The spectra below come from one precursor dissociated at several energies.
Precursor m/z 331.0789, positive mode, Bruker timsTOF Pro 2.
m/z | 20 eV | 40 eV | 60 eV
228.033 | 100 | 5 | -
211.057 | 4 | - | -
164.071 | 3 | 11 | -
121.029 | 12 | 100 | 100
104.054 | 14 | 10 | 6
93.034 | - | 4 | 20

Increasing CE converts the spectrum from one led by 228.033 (C9H10NO4S+) to one led by 121.029 (C7H5O2+).
ADDUCT	[M+H]+
FRAGMENTS	228.033 C9H10NO4S+, 164.071 C9H10NO2+, 121.029 C7H5O2+, 104.054 C4H10NS+, 93.034 C6H5O+
FORMULA	C13H18N2O4S2
SMILES	O=S(=O)(CCNC(=O)c1ccccc1O)N1CCSCC1
